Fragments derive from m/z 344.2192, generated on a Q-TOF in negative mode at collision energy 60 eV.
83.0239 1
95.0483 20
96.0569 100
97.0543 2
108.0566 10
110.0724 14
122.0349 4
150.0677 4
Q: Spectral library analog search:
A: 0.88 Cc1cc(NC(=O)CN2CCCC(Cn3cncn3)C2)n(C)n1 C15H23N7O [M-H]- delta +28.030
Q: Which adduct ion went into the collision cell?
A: [M-H]-
Q: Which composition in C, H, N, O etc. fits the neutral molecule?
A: C17H27N7O
Q: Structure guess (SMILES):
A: Cc1cc(NC(=O)CN2CCCC(Cn3nc(C)nc3C)C2)n(C)n1
